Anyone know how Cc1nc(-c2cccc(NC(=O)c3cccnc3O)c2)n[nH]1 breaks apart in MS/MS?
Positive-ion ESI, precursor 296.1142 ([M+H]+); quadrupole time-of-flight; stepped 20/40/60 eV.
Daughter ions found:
tall (over 30%): 296.115 [C15H14N5O2+],175.099 [C9H11N4+],122.025 [C6H4NO2+]. medium (5 to 30%): 278.105 [C15H12N5O+],94.030 [C5H4NO+]. short (up to 5%): 134.072,119.061.
